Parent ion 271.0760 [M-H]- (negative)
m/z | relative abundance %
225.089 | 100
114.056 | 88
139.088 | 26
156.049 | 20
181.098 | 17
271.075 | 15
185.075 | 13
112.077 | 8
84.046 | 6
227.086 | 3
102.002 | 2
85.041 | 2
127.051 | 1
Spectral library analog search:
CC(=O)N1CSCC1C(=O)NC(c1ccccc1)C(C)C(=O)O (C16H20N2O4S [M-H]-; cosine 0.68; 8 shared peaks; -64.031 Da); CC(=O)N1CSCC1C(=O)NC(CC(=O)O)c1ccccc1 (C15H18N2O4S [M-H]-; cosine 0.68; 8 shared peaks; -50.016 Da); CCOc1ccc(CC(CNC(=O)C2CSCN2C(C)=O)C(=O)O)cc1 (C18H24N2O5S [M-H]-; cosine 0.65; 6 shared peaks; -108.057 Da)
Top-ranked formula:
C11H16N2O4S
How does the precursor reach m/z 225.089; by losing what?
CH2S
Structure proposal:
CC(=O)N1CSCC1C(=O)N1CCC(C(=O)O)C1
Instrument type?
Bruker timsTOF Pro 2
Collision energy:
stepped 20/40/60 eV
CCS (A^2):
161.6
